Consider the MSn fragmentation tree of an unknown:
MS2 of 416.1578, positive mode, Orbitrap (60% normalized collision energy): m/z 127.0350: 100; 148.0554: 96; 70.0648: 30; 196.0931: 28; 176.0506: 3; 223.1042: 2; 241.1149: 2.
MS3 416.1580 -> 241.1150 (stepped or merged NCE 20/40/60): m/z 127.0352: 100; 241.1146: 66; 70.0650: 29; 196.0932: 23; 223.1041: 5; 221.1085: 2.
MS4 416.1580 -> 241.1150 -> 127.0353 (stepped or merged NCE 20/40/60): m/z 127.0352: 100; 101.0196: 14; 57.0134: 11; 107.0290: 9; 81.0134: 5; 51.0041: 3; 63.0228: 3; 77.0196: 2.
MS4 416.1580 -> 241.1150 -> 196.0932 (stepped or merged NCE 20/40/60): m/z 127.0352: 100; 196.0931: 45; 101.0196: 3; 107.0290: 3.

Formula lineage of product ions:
C22H21F3N3O2+ -(C10H6FNO)-> C12H15F2N2O+ -(C5H10N2O)-> C7H5F2+
C22H21F3N3O2+ -(C10H6FNO)-> C12H15F2N2O+ -(CH3NO)-> C11H12F2N+
Question: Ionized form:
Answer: [M+H]+
Question: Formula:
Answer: C22H20F3N3O2
Question: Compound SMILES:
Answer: O=C(Cc1c[nH]c2ccc(F)cc12)NC1CCCN(Cc2ccc(F)cc2F)C1=O
